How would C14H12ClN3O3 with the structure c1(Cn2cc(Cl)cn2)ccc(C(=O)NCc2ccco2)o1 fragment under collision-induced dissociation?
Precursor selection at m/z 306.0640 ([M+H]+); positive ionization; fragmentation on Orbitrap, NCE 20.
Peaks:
81.0331	100	C5H5O+
204.0655	41	C11H10NO3+
147.0437	19
201.0328	13
122.0232	13	C6H4NO2+
176.0705	6	C10H10NO2+
124.0390	4	C6H6NO2+
